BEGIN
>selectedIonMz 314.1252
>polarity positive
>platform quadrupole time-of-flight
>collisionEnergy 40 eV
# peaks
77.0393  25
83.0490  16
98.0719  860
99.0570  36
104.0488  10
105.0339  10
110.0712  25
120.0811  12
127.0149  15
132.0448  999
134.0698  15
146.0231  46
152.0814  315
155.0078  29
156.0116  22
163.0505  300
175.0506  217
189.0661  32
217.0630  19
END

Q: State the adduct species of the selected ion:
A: [M+H]+
Q: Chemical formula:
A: C15H15N5O3
Q: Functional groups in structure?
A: amide; benzene ring; pyrazole; pyrimidine
Q: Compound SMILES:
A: Cn1nccc1NC(=O)CCn1c(=O)[nH]c(=O)c2ccccc21
